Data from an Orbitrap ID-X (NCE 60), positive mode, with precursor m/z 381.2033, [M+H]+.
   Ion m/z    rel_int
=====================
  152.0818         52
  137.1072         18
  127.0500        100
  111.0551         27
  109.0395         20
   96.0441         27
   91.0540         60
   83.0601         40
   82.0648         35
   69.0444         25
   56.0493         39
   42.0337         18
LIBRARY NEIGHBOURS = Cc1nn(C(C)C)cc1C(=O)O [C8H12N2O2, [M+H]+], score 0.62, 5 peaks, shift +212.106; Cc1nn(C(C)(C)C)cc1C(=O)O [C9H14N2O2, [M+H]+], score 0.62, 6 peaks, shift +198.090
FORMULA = C20H24N6O2
FRAGMENTS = 91.0540 C7H7+, 82.0648 C5H8N+, 56.0493 C3H6N+
DIAGNOSTIC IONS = 91.0540 = benzyl/tropylium
GROUPS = amide, benzene ring, piperidine
SMILES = Cc1nnc(Cn2nnc(C(=O)N3CCC(Cc4ccccc4)CC3)c2C)o1
